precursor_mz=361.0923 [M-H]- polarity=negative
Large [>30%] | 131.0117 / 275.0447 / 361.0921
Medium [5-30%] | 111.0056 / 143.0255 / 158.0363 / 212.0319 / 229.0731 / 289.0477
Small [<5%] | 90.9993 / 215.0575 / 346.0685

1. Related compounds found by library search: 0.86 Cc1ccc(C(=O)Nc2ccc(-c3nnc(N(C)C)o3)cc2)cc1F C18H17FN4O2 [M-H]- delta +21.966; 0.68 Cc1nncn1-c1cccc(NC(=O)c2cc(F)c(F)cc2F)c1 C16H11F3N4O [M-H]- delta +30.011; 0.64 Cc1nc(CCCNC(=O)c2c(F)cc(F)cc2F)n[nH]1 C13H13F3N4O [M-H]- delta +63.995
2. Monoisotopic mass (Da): 362.0991
3. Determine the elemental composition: C17H13F3N4O2
4. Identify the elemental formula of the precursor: C17H12F3N4O2-
5. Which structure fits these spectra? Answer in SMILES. CN(C)c1nnc(-c2ccc(NC(=O)c3cc(F)c(F)c(F)c3)cc2)o1
6. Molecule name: N-{4-[5-(dimethylamino)-1,3,4-oxadiazol-2-yl]phenyl}-3,4,5-trifluorobenzamide
7. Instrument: Bruker timsTOF Pro 2
8. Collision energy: stepped 20/40/60 eV
9. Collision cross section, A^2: 186.0
